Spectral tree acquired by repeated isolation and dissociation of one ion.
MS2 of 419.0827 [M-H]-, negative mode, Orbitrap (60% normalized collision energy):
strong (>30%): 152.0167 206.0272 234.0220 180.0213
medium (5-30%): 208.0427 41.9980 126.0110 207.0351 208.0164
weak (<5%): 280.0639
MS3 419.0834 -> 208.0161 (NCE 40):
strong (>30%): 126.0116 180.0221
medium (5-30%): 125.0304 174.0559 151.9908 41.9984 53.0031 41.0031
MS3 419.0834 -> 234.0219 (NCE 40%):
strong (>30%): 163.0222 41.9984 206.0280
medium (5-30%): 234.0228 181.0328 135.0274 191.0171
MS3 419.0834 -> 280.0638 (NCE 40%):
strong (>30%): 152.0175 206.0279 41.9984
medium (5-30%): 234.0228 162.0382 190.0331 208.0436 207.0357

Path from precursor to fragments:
C20H20ClN2O4S- -(C10H13NO2S)-> C10H7ClNO2-
C20H20ClN2O4S- -(C9H12ClNO)-> C11H8NO3S-
C20H20ClN2O4S- -(C7H6ClN)-> C13H14NO4S-
Q: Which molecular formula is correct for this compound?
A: C20H21ClN2O4S
Q: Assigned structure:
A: CCOC(=O)c1c(NC(=O)C2CC(=O)N(c3ccc(Cl)cc3)C2)sc(C)c1C
